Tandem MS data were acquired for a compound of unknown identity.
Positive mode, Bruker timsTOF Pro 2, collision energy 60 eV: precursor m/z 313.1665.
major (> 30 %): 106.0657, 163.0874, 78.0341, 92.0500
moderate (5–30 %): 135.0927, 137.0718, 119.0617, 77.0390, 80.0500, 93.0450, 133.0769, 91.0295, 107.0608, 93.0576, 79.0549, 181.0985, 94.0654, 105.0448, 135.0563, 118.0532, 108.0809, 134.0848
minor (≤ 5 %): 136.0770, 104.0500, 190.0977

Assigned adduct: [M+H]+. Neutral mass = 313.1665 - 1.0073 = 312.1592 Da.
10 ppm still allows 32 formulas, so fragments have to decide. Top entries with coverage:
C14H21FN4O3 -1.7 ppm, 100%
C17H20N4O2 +1.9 ppm, 100%
C12H21ClN8 +4.7 ppm, 100%
C12H21ClN8 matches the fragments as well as C17H20N4O2; still, the formula is C17H20N4O2 (+1.9 ppm, RDBE 10).
Fragment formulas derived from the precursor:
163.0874 C9H11N2O+, loss of C8H10N2O
135.0927 C8H11N2+, loss of C9H10N2O2
106.0657 C7H8N+, loss of C10H13N3O2
92.0500 C6H6N+, loss of C11H15N3O2
78.0341 C5H4N+, loss of C12H17N3O2
Matched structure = 4-(morpholin-4-yl)-N-[2-(pyridin-3-yl)ethyl]pyridine-2-carboxamide, C17H20N4O2, O=C(NCCc1cccnc1)c1cc(N2CCOCC2)ccn1
